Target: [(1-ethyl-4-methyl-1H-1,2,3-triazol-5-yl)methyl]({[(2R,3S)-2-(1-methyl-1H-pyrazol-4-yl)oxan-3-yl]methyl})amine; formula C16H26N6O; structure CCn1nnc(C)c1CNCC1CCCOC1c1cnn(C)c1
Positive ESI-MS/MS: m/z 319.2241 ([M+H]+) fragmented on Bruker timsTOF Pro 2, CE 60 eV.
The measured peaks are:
84.0561=100%(C3H6N3+)  94.0656=10%(C6H8N+)  95.0609=54%(C5H7N2+)  96.0566=49%(C4H6N3+)  108.0806=4%(C7H10N+)  109.0764=6%(C6H9N2+)  110.0720=6%(C5H8N3+)  112.0873=22%(C5H10N3+)  121.0768=14%(C7H9N2+)  124.0877=33%(C6H10N3+)  125.0955=31%  135.0925=11%(C8H11N2+)  137.0718=32%(C7H9N2O+)  153.1139=4%(C7H13N4+)  165.1030=9%(C9H13N2O+)  167.1181=7%(C9H15N2O+)
CCS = 174.0
